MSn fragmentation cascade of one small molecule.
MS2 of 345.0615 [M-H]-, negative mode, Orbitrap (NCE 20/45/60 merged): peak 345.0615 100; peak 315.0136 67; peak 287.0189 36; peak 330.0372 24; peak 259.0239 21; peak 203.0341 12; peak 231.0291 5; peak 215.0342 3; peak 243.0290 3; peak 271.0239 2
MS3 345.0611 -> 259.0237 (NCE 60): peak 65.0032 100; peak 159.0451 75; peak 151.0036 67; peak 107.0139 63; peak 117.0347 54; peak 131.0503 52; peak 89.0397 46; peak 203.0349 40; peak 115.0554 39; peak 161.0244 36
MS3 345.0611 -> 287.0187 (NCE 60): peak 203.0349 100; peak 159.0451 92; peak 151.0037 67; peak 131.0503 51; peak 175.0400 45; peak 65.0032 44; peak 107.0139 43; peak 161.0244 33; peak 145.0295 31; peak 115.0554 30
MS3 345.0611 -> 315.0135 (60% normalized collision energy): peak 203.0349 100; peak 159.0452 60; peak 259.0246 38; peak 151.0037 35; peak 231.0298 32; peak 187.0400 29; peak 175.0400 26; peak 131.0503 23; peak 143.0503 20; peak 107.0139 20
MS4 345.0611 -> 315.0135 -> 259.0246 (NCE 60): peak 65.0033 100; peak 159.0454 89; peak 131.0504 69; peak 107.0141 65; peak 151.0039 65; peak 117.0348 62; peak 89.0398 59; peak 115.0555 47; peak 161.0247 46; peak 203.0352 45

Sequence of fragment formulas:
C17H13O8- -(C3H6O)-> C14H7O7-
C17H13O8- -(C2H6)-> C15H7O8- -(C2O2)-> C13H7O6-
1. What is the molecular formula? C17H14O8
2. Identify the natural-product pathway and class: Shikimates and Phenylpropanoids > Flavonoids
3. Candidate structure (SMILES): COc1cc(-c2oc3cc(O)cc(O)c3c(=O)c2O)cc(OC)c1O
4. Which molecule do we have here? Syringetin
5. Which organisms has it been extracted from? Pinus halepensis, Pinus brutia
